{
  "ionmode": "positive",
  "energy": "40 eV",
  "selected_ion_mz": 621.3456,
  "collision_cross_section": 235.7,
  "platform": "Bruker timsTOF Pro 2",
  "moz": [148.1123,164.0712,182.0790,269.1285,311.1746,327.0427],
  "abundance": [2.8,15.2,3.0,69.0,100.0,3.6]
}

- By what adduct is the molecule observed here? [2M+H]+
- If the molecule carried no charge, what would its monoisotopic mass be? 310.1681
- Neutral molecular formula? C19H22N2O2
- Which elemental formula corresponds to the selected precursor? C38H45N4O4+
- Main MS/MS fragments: 311.1746 C19H23N2O2+, 269.1285 C16H17N2O2+, 164.0712 C9H10NO2+
- What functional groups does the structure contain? amide; benzene ring; pyridine
- Report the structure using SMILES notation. Cc1cc2c(cc1C)N(C(=O)c1ncccc1OC(C)C)CC2
